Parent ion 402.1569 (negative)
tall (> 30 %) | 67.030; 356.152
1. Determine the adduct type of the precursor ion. [M+HCOO]-
2. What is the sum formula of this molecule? C21H19N5O
3. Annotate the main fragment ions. 356.152 C21H18N5O-; 67.030 C3H3N2-
4. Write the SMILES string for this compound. c1cc(NC(=O)c2cccc(Cn3ccnc3)c2)ccc1Cn1ccnc1
5. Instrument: Orbitrap ID-X
6. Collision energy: merged NCE 15/20/60
